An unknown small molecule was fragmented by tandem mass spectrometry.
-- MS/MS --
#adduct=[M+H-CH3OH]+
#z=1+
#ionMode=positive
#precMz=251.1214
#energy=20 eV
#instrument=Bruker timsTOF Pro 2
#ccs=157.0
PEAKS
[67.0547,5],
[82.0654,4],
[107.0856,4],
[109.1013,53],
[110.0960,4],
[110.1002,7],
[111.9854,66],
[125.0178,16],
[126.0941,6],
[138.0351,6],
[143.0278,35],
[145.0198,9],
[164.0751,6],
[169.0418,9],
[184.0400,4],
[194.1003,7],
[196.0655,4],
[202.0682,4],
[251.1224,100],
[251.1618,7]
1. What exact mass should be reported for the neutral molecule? 282.1402
2. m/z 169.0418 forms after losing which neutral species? C6H10
3. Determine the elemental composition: C14H22N2O2S
4. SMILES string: CCC1(CC)C(OC)CC1N(C)C(=O)c1cscn1
5. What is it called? N-(2,2-diethyl-3-methoxycyclobutyl)-N-methyl-1,3-thiazole-4-carboxamide
